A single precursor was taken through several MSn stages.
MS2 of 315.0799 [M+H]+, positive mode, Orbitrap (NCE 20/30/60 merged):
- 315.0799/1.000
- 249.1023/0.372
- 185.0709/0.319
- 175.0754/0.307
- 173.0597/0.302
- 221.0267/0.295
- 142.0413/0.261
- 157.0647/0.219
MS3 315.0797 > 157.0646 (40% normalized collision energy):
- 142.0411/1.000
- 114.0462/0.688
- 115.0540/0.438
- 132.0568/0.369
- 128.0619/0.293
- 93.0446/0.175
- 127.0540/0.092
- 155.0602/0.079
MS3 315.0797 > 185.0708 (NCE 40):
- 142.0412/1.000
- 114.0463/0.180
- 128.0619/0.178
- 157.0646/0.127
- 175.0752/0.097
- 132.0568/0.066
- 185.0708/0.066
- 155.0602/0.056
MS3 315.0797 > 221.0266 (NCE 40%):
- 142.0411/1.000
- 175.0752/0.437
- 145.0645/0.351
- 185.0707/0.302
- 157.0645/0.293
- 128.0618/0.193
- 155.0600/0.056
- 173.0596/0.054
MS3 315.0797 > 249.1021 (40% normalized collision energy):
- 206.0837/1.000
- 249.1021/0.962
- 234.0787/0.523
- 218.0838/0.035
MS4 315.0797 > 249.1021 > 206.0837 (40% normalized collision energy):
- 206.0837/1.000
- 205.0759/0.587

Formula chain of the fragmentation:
C16H15N2O3S+ -(C5H6N2O2S)-> C11H9O+
C16H15N2O3S+ -(C5H6N2)-> C11H9O3S+
Q: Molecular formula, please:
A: C16H14N2O3S
Q: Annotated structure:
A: COc1ccc2cc(S(=O)(=O)Nc3ccccn3)ccc2c1
